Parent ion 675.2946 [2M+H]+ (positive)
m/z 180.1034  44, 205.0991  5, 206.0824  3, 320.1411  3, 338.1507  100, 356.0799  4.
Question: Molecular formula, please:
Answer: C19H19N3O3
Question: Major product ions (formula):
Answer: 338.1507 C19H20N3O3+; 205.0991 C11H13N2O2+; 180.1034 C10H14NO2+
Question: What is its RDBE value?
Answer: 12
Question: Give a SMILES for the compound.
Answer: N#Cc1cccc(CNC(=O)N2CCOC(c3cccc(O)c3)C2)c1
Question: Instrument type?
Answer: Bruker timsTOF Pro 2
Question: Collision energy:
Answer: 20/40/60 eV combined
Question: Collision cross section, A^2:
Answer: 241.8
